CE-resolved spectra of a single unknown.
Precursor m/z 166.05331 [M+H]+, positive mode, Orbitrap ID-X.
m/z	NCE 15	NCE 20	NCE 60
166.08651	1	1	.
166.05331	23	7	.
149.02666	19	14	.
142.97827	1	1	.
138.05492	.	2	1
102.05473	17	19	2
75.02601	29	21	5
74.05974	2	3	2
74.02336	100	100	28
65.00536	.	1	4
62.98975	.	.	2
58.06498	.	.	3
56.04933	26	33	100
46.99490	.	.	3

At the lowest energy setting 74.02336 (C2H4NO2+) is the base peak; at the highest, 56.04933 (C3H6N+) is.
- Formula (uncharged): C5H11NO3S
- In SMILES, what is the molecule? C[S+]([O-])CCC(N)C(=O)O
- Which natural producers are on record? Bombyx mori
